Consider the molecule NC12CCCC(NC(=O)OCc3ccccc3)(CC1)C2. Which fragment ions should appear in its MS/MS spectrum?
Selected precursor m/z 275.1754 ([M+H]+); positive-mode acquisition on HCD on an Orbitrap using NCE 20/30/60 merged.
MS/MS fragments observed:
91.054 / 100 C7H7+,
214.159 / 37 C15H20N+,
258.149 / 12 C16H20NO2+,
275.176 / 11 C16H23N2O2+
